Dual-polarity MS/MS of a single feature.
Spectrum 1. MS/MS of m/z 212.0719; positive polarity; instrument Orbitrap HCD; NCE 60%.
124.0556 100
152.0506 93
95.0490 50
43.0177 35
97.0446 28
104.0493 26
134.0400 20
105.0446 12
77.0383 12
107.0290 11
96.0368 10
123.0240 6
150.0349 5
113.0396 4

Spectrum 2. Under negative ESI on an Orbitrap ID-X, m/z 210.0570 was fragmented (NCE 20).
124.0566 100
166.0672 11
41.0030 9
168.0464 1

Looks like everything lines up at 211.0646 from 212.0719 as [M+H]+, 211.0643 from 210.0570 as [M-H]- neutral.
- What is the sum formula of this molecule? C10H10FNO3
- Assign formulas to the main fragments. from the [M-H]- precursor, 166.0672 C9H9FNO-; 124.0566 C7H7FN-; 41.0030 C2HO-
- Structural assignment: CC(=O)N(C)c1c(F)cccc1C(=O)O
- Annotated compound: 3-fluoro-2-(N-methylacetamido)benzoic acid
